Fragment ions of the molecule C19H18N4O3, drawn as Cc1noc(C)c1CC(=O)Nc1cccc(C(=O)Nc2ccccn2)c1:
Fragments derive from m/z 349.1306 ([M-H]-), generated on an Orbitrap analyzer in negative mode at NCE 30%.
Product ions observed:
110.0606	100
238.0615	89
349.1299	47
212.0821	38
136.0398	18
92.0500	17
69.0340	15
303.0905	14
67.0183	9
108.0449	7
308.1034	6
93.0452	5
83.0497	4
94.0293	4
41.9981	3
265.0872	3
